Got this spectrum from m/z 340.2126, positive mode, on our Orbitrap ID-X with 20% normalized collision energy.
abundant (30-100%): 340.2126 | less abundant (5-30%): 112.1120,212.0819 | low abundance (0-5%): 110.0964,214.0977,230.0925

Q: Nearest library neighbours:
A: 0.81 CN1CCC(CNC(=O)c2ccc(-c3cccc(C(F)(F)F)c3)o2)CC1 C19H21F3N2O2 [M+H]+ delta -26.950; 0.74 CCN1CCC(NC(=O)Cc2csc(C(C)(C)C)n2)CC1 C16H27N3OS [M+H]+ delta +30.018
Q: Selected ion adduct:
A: [M+H]+
Q: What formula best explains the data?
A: C19H25N5O
Q: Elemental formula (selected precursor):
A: C19H26N5O+
Q: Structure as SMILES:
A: Cc1ccc(Nc2cccc(C(=O)NCC3(C)CCNCC3)c2)nn1
